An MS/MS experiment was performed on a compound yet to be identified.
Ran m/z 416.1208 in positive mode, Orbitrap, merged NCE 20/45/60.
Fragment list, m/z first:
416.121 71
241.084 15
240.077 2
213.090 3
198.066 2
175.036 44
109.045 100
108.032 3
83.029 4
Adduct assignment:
[M+H]+
Elemental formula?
C21H16F3N3O3
Proposed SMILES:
COc1cccc(-c2cc3c(=O)n(Cc4ccccc4OC(F)(F)F)ccn3n2)c1
